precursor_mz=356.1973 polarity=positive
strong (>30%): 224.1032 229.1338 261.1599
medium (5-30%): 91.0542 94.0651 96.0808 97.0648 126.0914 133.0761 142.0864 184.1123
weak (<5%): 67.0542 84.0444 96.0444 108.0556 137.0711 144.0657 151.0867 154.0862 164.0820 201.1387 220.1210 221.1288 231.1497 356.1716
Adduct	[M+H]+
Candidate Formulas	C20H25N3O3 (+1.2 ppm), C15H26ClN7O (+3.6 ppm), C14H26N7O2P (+4.1 ppm); 21 CHNOPSFCl formulas within 5 ppm
Formula	C20H25N3O3
Diagnostic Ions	91.0542 = benzyl/tropylium
Smiles	COC1CC(COc2cccnc2)N(CC(=O)NCc2ccccc2)C1
Instrument	Orbitrap ID-X
Collision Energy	NCE 30%
